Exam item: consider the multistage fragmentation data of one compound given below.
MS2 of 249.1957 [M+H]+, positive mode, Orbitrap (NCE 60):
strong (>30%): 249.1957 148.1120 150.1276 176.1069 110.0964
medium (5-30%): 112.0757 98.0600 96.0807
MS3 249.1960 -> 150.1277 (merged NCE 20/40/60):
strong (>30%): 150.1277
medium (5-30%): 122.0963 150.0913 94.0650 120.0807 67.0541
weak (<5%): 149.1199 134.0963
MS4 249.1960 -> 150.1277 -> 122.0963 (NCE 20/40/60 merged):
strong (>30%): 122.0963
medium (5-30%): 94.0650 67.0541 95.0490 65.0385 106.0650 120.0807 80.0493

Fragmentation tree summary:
C15H25N2O+ -(C5H9NO)-> C10H16N+ -(C2H4)-> C8H12N+
Q: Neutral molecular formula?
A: C15H24N2O
Q: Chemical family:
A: Matrine alkaloids
Q: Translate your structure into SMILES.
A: O=C1CCCC2C3CCCN4CCCC(CN12)C34
Q: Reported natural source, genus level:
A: Sophora
